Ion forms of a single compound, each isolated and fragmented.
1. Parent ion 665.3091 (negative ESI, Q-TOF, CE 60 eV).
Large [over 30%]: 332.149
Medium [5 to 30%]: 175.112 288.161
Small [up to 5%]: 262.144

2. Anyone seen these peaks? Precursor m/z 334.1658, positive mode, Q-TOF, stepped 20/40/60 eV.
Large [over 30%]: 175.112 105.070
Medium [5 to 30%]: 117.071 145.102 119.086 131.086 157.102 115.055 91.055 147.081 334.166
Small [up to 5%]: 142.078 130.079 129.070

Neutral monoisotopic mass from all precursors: 333.1582 from 665.3091 as [2M-H]-, 333.1585 from 334.1658 as [M+H]+.
Q: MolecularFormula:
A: C18H23NO5
Q: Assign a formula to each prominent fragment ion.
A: from the [2M-H]- precursor, 332.149 C18H22NO5-, 288.161 C17H22NO3-, 175.112 C12H15O-
Q: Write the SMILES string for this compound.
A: Cc1ccc(C2(C(=O)N3CCOC(C(=O)O)C3)CCOCC2)cc1
